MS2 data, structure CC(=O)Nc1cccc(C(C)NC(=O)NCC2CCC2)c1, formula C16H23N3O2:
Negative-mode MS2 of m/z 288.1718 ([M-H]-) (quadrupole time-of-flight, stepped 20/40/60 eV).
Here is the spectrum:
Mid, 5-30% | 92.051 [C6H6N-]
High, >30% | 118.067 [C8H8N-],135.093 [C8H11N2-],160.078 [C10H10NO-],177.103 [C10H13N2O-],203.083 [C11H11N2O2-],246.161 [C14H20N3O-],288.172 [C16H22N3O2-]
